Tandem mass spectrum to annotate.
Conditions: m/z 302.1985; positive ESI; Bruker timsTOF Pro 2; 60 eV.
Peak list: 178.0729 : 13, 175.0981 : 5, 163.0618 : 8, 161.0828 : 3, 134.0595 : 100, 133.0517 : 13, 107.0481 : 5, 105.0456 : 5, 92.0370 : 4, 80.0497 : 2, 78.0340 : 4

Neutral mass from [M+H]+: 302.1985 - 1.0073 = 301.1912 Da.
Within 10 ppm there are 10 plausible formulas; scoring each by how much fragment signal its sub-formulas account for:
C14H28N3O2P -2.3 ppm, 35%
C15H28ClN3O -2.9 ppm, 27%
C16H23N5O +3.2 ppm, 100%
C11H23F4N5 +7.5 ppm, 16%
C15H27NO5 +7.6 ppm, 27%
Of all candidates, C16H23N5O explains the product ions best (+3.2 ppm, RDBE 8).
Fragment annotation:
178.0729 C7H8N5O+, loss of C9H16
163.0618 C7H7N4O+, loss of C9H17N
133.0517 C6H5N4+, loss of C10H19NO
107.0481 C7H7O+, loss of C9H17N5
78.0340 C5H4N+, loss of C11H20N4O
Bond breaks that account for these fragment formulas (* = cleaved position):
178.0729 *NC(=O)c1cnc2c(c1)nnn2C
163.0618 *C(=O)c1cnc2c(c1)nnn2C
133.0517 *c1cnc2c(c1)nnn2C
All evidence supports C16H23N5O with the connectivity c1nc2c(cc1C(=O)NCC(C)(C)C1CCCC1)nnn2C.
